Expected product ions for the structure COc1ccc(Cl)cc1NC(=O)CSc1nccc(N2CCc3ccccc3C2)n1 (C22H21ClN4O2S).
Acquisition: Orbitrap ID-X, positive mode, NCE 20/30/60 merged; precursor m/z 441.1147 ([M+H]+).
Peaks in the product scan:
DOMINANT, >30% at m/z 256.0902, 284.0853.
INTERMEDIATE, 5-30% at m/z 125.0168, 169.0887, 197.1072, 441.1141.
MINOR, <5% at m/z 83.0604, 117.0699, 130.0652, 132.0808, 144.0808, 198.1151, 210.1027.
